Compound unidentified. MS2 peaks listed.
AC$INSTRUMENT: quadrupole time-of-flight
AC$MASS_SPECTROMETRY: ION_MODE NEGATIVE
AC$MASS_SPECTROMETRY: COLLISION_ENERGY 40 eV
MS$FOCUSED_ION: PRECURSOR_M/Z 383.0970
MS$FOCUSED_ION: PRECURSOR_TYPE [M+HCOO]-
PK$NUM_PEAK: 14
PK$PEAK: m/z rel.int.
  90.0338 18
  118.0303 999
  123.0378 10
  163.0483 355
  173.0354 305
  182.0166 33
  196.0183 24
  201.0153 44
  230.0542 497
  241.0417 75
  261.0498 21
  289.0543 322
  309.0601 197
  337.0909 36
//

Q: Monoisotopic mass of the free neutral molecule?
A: 338.0991
Q: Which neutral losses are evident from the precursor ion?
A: C3H6O2 (C3H6O2 (methyl acetate or propionic acid)) to 309.0601
Q: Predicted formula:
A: C15H13F3N4O2
Q: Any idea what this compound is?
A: N-[(1,3-benzoxazol-2-yl)methyl]-1-ethyl-3-(trifluoromethyl)-1H-pyrazole-4-carboxamide
Q: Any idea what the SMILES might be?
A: CCn1cc(C(=O)NCc2nc3ccccc3o2)c(C(F)(F)F)n1
